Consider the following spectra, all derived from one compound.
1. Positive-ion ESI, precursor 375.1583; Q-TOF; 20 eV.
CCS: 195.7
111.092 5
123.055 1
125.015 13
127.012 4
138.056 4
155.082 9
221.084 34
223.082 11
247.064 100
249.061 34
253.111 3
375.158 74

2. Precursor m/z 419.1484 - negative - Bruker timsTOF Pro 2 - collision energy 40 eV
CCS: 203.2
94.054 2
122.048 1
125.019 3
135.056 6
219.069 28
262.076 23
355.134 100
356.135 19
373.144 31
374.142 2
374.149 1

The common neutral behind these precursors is 374.1510 from 375.1583 as [M+H]+, 374.1502 from 419.1484 as [M+HCOO]-.
Formula	C19H23ClN4O2
Fragments	from the [M+H]+ precursor, 247.064 C13H12ClN2O+; 221.084 C12H14ClN2+; 155.082 C7H11N2O2+; 125.015 C7H6Cl+; 111.092 C6H11N2+
Smiles	Cc1nn(Cc2ccc(Cl)cc2)c(C)c1C(=O)NC1CCC(C(N)=O)C1
